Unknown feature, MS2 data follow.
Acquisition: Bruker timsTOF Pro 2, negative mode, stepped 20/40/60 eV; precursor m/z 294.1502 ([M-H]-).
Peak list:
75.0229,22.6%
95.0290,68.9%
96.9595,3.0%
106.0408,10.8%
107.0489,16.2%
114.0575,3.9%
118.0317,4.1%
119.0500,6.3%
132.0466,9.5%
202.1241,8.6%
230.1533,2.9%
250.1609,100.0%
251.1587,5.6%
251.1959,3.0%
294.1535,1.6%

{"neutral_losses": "CO2 (carbon dioxide) to 250.1609", "formula": "C16H22FNO3", "smiles": "c1(C(C(=O)O)N2CCC(CO)(CCC)C2)ccccc1F", "name": "2-(2-fluorophenyl)-2-[3-(hydroxymethyl)-3-propylpyrrolidin-1-yl]acetic acid"}
